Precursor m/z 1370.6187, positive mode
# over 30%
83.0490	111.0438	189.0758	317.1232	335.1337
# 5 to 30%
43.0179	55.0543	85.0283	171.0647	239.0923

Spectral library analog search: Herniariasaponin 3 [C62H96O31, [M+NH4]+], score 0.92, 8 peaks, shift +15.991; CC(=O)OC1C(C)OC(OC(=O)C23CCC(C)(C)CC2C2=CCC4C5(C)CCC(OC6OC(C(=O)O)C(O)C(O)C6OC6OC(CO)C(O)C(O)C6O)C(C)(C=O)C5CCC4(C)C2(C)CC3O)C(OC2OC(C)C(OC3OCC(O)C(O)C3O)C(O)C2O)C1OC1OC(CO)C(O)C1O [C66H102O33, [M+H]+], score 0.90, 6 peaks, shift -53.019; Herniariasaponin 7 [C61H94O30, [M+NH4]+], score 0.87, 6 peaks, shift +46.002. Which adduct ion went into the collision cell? [M+NH4]+. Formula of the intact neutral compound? C62H96O32. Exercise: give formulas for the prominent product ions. 335.1337 C14H23O9+; 317.1232 C14H21O8+; 189.0758 C8H13O5+; 83.0490 C5H7O+; 43.0179 C2H3O+. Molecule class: Prenol lipids / Terpene glycosides. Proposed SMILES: CC(=O)OC1C(C)OC(OC(=O)C23CCC4(C)C(=CCC5C6(C)CC(O)C(OC7OC(C(=O)O)C(O)C(O)C7O)C(C)(C(=O)O)C6CCC54C)C2CC(C)(C)CC3O)C(OC2OC(C)C(O)C(OC3OC(CO)C(O)C(O)C3O)C2O)C1OC1OC(CO)C(O)C(O)C1O. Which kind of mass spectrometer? Orbitrap ID-X, MSn scans merged into one pseudo-MS2. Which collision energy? merged NCE 15/20/40/60.
